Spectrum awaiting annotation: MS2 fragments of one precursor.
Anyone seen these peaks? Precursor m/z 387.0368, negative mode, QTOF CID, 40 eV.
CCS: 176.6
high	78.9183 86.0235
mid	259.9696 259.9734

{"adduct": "[M-H]-", "neutral_mass": "388.0434", "precursor_ion": "C15H17BrFN2O4-", "fragments": "259.9696 C12H7BrNO-; 86.0235 C3H4NO2-; 78.9183 Br-", "formula": "C15H18BrFN2O4", "rdbe": "7", "smiles": "CN(CC(=O)O)CC1CN(C(=O)c2cc(Br)ccc2F)CCO1"}
